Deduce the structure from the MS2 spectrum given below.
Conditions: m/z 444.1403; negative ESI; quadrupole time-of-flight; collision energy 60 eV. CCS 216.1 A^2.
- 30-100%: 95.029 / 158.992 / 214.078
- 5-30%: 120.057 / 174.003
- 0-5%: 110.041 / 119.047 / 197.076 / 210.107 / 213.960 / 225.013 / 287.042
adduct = [M-H]-
neutral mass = 445.1472
formula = C22H24FN3O4S
smiles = CCOC(=O)C(NS(=O)(=O)c1ccc(F)cc1)c1c(C)nn(Cc2ccccc2)c1C
name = ethyl 2-(1-benzyl-3,5-dimethyl-1H-pyrazol-4-yl)-2-(4-fluorobenzenesulfonamido)acetate
